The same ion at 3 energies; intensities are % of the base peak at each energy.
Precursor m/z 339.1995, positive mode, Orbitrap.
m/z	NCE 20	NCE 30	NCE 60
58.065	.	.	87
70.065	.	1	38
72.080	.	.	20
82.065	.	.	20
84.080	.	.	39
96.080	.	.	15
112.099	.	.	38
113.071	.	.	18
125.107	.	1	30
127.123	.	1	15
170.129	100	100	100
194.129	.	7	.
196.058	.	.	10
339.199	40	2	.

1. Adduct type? [M+H]+
2. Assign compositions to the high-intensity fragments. 170.129 C8H16N3O+, 127.123 C7H15N2+, 125.107 C7H13N2+, 113.071 C5H9N2O+, 112.099 C6H12N2+, 96.080 C6H10N+, 84.080 C5H10N+, 82.065 C5H8N+
3. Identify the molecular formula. C14H25F3N4O2
4. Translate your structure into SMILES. CN1CCN(C)C(CNC(=O)N2CCC(O)(C(F)(F)F)CC2)C1
